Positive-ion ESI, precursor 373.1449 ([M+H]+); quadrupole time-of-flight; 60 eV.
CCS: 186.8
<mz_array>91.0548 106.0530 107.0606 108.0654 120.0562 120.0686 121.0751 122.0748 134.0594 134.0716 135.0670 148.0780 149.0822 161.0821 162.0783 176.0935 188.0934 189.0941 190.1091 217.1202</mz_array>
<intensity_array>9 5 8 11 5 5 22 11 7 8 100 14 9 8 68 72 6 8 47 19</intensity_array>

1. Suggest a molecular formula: C17H20N6O2S
2. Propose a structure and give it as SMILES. Cc1cccc(S(=O)(=O)N2CCN(c3ccc4nnc(C)n4n3)CC2)c1
